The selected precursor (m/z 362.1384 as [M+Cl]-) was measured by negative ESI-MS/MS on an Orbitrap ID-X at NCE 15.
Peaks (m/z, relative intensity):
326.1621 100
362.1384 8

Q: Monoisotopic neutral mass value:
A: 327.1695
Q: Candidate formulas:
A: C13H26FNO7 (-1.0 ppm), C17H21N5O2 (-1.6 ppm), C14H27F2NO3S (+3.1 ppm), C12H24F3N5S (-4.4 ppm); 14 CHNOPSFCl formulas within 5 ppm
Q: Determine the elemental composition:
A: C17H21N5O2
Q: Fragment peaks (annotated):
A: 326.1621 C17H20N5O2-
Q: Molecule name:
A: 1-acetyl-N-[1-(5-ethyl-1H-1,2,4-triazol-3-yl)ethyl]-2,3-dihydro-1H-indole-5-carboxamide
Q: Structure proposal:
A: CCc1nc(C(C)NC(=O)c2ccc3c(c2)CCN3C(C)=O)n[nH]1
